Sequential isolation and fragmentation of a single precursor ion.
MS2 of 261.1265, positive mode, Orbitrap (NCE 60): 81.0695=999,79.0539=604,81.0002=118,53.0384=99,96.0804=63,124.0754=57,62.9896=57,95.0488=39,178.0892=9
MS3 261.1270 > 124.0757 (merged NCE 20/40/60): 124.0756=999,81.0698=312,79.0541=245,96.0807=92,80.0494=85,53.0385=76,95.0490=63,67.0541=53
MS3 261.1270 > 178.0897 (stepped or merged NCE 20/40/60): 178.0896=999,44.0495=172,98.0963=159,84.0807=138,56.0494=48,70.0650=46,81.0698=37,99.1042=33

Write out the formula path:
C11H21N2O3S+ -(C4H11NO2S)-> C7H10NO+
C11H21N2O3S+ -(C4H5NO)-> C7H16NO2S+
1. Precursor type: [M+H]+
2. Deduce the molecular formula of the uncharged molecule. C11H20N2O3S
3. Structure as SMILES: CS(=O)(=O)CC1CCCN(C(=O)NC2CC2)C1
